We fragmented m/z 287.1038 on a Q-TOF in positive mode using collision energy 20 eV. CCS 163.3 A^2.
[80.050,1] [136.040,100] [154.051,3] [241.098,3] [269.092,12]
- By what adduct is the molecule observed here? [M+H]+
- Determine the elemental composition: C15H14N2O4
- Parent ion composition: C15H15N2O4+
- Major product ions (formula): 269.092 C15H13N2O3+; 241.098 C14H13N2O2+; 136.040 C7H6NO2+
- Functional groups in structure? carboxylic acid, amide, benzene ring
- Proposed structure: O=C(O)Cc1ccccc1NC(=O)c1coc(C2CC2)n1
- Structure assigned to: 2-[2-(2-cyclopropyl-1,3-oxazole-4-amido)phenyl]acetic acid
